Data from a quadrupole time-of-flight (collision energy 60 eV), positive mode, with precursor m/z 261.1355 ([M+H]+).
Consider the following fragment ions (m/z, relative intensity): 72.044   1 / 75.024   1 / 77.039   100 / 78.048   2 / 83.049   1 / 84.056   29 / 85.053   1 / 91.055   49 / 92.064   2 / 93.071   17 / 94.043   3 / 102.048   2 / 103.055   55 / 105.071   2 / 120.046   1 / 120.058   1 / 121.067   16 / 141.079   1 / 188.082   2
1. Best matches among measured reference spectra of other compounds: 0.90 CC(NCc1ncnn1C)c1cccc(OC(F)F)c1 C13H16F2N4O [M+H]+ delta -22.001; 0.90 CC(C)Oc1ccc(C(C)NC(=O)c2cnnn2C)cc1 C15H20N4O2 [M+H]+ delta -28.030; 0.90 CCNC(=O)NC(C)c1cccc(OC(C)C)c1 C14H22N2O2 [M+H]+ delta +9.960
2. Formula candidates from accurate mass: C11H21N2O3P (-2.9 ppm), C13H16N4O2 (+3.5 ppm), C8H16F4N4O (+8.5 ppm); 12 CHNOPSFCl formulas within 10 ppm
3. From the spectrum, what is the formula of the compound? C13H16N4O2
4. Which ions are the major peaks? 121.067 C8H9O+; 103.055 C8H7+; 93.071 C7H9+; 91.055 C7H7+; 84.056 C3H6N3+; 77.039 C6H5+
5. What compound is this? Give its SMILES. CC(c1cccc(O)c1)N(C)C(=O)c1cnnn1C
6. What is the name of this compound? N-[1-(3-hydroxyphenyl)ethyl]-N,1-dimethyl-1H-1,2,3-triazole-5-carboxamide
